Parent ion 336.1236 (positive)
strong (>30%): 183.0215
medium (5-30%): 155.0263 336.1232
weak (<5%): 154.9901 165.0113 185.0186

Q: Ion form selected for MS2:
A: [M+H]+
Q: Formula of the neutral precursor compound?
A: C15H18ClN5O2
Q: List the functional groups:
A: amide, benzene ring, piperidine, aryl chloride
Q: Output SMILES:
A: CCOc1cc(Cl)ccc1C(=O)N1CCCC(c2nn[nH]n2)C1
Q: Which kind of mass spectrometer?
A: Bruker timsTOF Pro 2
Q: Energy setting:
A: 20 eV
Q: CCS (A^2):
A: 177.0
